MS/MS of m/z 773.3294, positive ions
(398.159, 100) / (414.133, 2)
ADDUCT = [2M+Na]+
FORMULA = C21H21N5O2
PRECURSOR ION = C42H42N10NaO4+
RDBE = 14
INSTRUMENT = Bruker timsTOF Pro 2
COLLISION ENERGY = 20/40/60 eV combined
CCS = 280.2
